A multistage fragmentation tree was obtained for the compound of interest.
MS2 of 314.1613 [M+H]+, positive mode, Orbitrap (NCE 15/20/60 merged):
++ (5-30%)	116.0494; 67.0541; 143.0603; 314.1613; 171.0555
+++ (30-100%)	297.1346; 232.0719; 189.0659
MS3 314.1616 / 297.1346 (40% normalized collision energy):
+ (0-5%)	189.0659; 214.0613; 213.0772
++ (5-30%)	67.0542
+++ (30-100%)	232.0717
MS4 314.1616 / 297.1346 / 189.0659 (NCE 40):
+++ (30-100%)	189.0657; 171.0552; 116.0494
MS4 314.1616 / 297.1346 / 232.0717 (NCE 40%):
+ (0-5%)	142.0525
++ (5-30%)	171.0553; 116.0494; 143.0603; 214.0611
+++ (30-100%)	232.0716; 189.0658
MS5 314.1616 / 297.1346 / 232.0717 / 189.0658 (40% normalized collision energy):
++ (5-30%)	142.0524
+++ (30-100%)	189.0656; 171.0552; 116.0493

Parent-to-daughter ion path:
C16H20N5O2+, minus H3N gives C16H17N4O2+
1. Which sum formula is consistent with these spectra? C16H19N5O2
2. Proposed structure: NC(=O)c1cc(C(=O)NCC(N)C2CC2)nn1-c1ccccc1
